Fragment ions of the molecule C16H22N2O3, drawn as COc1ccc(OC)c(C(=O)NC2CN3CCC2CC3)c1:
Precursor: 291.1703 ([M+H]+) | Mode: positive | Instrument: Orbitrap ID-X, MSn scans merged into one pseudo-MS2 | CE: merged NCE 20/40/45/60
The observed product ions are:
strong (>30%): 79.0179 110.0964 165.0548 291.1708
medium (5-30%): 77.0386 95.0492 107.0128 122.0363
